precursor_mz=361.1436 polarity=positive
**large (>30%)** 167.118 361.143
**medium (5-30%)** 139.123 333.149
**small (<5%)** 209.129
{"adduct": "[M+H]+", "candidate_formulas": "C11H21ClN10S (+0.9 ppm), C18H21ClN4O2 (+2.8 ppm), C10H25ClN6O4S (+4.6 ppm); 92 CHNOPSFCl formulas within 10 ppm", "formula": "C18H21ClN4O2", "fragments": "333.149 C17H22ClN4O+; 167.118 C9H15N2O+; 139.123 C8H15N2+", "groups": "amide; lactam; tertiary amine; nitrile; benzene ring; piperazine; aryl chloride", "smiles": "N#Cc1ccc(NC(=O)CCN2CC(=O)NC3CCCCC32)cc1Cl", "name": "N-(3-chloro-4-cyanophenyl)-3-(3-oxo-decahydroquinoxalin-1-yl)propanamide", "instrument": "Bruker timsTOF Pro 2", "collision_energy": "20 eV", "ccs": "197.1"}
